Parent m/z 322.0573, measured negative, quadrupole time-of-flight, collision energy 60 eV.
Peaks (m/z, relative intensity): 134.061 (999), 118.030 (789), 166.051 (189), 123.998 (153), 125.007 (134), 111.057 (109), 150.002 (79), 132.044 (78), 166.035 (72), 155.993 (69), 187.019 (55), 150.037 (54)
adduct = [M-H]-
candidate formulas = C15H17NO3S2 (-1.3 ppm), C10H12F3N5O2S (-5.6 ppm), C10H9N7O6 (+9.7 ppm); 74 CHNOPSFCl formulas within 10 ppm
formula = C15H17NO3S2
fragments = 150.037 C8H8NS-, 150.002 C7H4NOS-, 125.007 C6H5OS-, 123.998 C6H4OS-
rdbe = 8
groups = carboxylic acid, tertiary amine, benzene ring, thiophene
smiles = CN(Cc1ccc(S(C)=O)cc1)Cc1csc(C(=O)O)c1
name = 4-({[(4-methanesulfinylphenyl)methyl](methyl)amino}methyl)thiophene-2-carboxylic acid
